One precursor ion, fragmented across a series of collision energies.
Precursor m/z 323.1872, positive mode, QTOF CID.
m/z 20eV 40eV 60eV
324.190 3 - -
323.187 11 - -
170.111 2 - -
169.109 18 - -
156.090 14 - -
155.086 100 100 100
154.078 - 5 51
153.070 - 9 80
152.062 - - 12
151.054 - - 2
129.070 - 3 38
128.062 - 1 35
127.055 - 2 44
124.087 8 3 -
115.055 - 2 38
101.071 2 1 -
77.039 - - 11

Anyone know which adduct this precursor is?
[M+H]+
Q: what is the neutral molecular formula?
C19H22N4O
Which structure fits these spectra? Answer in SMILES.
CC(NC(=O)CNCCn1cccn1)c1cccc2ccccc12
